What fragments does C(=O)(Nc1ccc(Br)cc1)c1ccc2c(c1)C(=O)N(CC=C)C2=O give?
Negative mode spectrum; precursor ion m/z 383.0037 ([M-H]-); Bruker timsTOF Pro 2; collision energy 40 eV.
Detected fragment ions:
pico 78.9183 intens. 0.141 Br-, pico 145.0168 intens. 0.827 C8H3NO2-, pico 186.0560 intens. 1.000 C11H8NO2-, pico 195.9398 intens. 0.060 C7H3BrNO-, pico 383.0031 intens. 0.089 C18H12BrN2O3-
